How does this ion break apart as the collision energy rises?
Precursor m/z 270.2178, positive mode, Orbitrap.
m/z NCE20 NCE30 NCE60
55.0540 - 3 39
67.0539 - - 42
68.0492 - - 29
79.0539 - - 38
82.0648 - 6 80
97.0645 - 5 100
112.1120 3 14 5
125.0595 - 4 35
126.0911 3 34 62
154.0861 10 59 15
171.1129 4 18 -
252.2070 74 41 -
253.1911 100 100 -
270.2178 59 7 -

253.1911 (C14H25N2O2+) is most intense at low collision energy but is overtaken by 97.0645 (C6H9O+) at high collision energy.
{"adduct": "[M+H]+", "fragments": "253.1911 C14H25N2O2+, 252.2070 C14H26N3O+, 171.1129 C8H15N2O2+, 154.0861 C8H12NO2+, 126.0911 C7H12NO+, 125.0595 C7H9O2+, 112.1120 C7H14N+, 97.0645 C6H9O+", "formula": "C14H27N3O2", "smiles": "CCC(N)(CC)CNC(=O)C12CNCC1CCOC2"}
